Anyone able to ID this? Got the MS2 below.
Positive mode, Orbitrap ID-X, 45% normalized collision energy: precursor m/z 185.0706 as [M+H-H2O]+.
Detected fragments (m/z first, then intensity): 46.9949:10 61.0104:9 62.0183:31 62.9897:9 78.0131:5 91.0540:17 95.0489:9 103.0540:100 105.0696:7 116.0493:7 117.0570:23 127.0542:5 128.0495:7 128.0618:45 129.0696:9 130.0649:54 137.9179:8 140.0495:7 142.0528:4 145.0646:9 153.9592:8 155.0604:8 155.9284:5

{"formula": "C11H10N2O2", "groups": "carboxylic acid, benzene ring, pyrazole", "smiles": "Cc1ccccc1-c1cc(C(=O)O)[nH]n1"}
